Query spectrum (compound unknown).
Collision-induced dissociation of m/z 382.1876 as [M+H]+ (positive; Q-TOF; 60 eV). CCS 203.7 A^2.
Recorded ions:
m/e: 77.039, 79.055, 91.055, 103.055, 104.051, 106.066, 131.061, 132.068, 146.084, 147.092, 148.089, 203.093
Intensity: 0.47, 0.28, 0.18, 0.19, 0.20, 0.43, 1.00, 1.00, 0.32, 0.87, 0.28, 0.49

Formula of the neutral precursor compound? C20H23N5O3
Which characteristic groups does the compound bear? amide; methoxy; benzene ring; pyrazole
Q: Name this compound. N-(7-methoxy-3,4-dihydro-2H-1-benzopyran-3-yl)-1',3',5'-trimethyl-1H,1'H-[3,4'-bipyrazole]-5-carboxamide
Propose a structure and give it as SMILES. c1c(OC)ccc2c1OCC(NC(=O)c1cc(-c3c(C)nn(C)c3C)n[nH]1)C2
